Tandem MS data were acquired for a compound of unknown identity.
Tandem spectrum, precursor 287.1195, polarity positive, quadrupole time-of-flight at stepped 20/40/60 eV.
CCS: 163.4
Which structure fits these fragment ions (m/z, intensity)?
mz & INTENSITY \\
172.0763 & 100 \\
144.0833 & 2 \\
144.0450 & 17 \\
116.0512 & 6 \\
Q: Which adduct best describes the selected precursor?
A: [M+H-NH3]+
Q: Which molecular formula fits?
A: C16H18FN3O2
Q: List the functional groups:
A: amide; benzene ring; indole; pyrrolidine
Q: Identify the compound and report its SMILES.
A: CCn1cc(C(=O)N2CC(F)CC2C(N)=O)c2ccccc21
